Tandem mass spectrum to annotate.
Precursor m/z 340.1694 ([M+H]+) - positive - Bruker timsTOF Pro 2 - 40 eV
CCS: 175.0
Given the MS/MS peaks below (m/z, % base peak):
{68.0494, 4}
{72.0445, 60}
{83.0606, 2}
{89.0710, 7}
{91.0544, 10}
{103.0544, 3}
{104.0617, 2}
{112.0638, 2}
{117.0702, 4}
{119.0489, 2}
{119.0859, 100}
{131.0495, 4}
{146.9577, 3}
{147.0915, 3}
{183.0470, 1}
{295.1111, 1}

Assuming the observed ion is [M+H]+, M is 340.1694 - 1.0073 = 339.1621 Da.
Of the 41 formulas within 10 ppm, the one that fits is C16H25N3O3S (+1.4 ppm, RDBE 6).
Interpreting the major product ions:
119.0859 C9H11+, loss of C7H15N3O3S
117.0702 C9H9+, loss of C7H17N3O3S
89.0710 C3H9N2O+, loss of C13H17NO2S
72.0445 C3H6NO+, loss of C13H20N2O2S
68.0494 C4H6N+, loss of C12H20N2O3S
Fragment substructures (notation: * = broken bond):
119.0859 *c1c(C)cc(C)cc1C
117.0702 *c1c(C)cc(C)cc1C
89.0710 *N(*)C(=O)N(C)C
72.0445 *C(=O)N(C)C
Output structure Cc1cc(C)cc(C)c1S(=O)(=O)N1CCN(C(=O)N(C)C)CC1, formula C16H25N3O3S.
